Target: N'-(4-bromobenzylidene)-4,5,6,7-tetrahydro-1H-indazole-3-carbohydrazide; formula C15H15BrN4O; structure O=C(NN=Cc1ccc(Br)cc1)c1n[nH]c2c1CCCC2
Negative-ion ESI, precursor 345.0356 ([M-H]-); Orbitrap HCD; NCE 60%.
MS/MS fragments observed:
strong (> 30 %): 41.9980, 121.0763. medium (5–30 %): 78.9183, 91.0293, 164.0818.
